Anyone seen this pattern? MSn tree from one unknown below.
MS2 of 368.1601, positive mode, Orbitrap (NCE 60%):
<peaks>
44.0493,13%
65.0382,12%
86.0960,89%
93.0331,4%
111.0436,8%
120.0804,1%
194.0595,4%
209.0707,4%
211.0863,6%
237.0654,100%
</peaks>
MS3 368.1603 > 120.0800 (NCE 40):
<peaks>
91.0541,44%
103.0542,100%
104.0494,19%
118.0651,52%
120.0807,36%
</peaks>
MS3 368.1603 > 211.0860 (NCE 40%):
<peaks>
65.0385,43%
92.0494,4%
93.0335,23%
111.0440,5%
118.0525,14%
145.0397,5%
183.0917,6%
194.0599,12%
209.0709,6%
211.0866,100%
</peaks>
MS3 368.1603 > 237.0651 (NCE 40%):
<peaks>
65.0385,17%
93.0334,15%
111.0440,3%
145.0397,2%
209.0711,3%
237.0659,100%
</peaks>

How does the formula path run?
C20H22N3O4+ -(C7H11NO3)-> C13H11N2O+
C20H22N3O4+ -(C6H13NO2)-> C14H9N2O2+
ADDUCT	[M+H]+
FORMULA	C20H21N3O4
SMILES	CC(C)CC(NC(=O)Nc1cccc(-c2nc3ccccc3o2)c1)C(=O)O
